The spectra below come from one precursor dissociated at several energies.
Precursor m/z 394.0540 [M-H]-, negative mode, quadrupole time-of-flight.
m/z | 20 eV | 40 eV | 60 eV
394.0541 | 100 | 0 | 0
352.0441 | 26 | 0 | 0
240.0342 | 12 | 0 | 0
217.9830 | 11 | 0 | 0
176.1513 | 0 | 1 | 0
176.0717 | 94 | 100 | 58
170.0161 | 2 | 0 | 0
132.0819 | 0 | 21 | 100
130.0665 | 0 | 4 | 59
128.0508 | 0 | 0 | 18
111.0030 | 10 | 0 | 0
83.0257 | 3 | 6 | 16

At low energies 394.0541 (C16H16N3O5S2-) dominates the spectrum; 132.0819 (C9H10N-) does so at high energies.
Fragments: 352.0441 C14H14N3O4S2-; 240.0342 C10H10NO4S-; 176.0717 C10H10NO2-; 132.0819 C9H10N-; 130.0665 C9H8N-; 128.0508 C9H6N-; 111.0030 C4H3N2S-
Formula: C16H17N3O5S2
Smiles: CC(=O)Nc1nc(C)c(S(=O)(=O)N2CCCc3cc(C(=O)O)ccc32)s1
